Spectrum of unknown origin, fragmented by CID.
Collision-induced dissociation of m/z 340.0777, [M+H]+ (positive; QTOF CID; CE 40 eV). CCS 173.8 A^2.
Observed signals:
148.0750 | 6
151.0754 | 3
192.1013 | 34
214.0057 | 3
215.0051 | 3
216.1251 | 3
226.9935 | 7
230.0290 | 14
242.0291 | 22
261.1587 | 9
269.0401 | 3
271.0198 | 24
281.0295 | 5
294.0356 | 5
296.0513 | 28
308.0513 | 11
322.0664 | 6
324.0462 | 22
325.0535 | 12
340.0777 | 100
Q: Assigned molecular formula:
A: C13H18BrN5O
Q: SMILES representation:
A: Cc1nc(C(C)C)nc(Nc2cnn(CCO)c2)c1Br
